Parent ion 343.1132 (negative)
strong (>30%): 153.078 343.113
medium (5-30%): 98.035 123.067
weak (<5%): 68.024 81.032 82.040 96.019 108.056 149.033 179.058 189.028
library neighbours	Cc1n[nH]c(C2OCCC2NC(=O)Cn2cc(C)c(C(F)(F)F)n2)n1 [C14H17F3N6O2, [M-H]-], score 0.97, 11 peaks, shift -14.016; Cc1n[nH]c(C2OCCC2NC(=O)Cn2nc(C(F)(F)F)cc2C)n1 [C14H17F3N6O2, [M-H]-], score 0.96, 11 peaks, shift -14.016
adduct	[M-H]-
formula	C13H15F3N6O2
smiles	n1(CC(=O)NC2CCOC2c2ncn[nH]2)cc(C)c(C(F)(F)F)n1
name	2-[4-methyl-3-(trifluoromethyl)-1H-pyrazol-1-yl]-N-[(2R,3S)-2-(1H-1,2,4-triazol-5-yl)oxolan-3-yl]acetamide
instrument	Bruker timsTOF Pro 2
collision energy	20/40/60 eV combined
ccs	190.5
